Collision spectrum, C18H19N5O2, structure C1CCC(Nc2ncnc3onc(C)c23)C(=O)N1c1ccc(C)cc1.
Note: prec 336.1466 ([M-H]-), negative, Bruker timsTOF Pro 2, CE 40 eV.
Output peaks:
HIGH: m/z 131.062, 148.028, 149.035, 174.055, 187.060, 201.042, 216.064
MID: m/z 105.044, 145.015, 161.047, 175.038, 264.090
Collision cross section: 194.6
